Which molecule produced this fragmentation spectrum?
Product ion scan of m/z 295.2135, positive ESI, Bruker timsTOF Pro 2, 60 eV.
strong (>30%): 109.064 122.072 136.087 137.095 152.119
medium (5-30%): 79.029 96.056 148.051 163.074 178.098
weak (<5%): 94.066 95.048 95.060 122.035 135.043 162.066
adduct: [M+H]+
neutral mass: 294.2056
precursor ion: C15H27N4O2+
fragments: 152.119 C8H14N3+; 136.087 C7H10N3+; 109.064 C7H9O+
formula: C15H26N4O2
rdbe: 5
groups: alcohol; urea
name: 1-(6-tert-butylpyridazin-3-yl)-3-[(2S)-1-hydroxy-3,3-dimethylbutan-2-yl]urea
smiles: CC(C)(C)c1ccc(NC(=O)NC(CO)C(C)(C)C)nn1
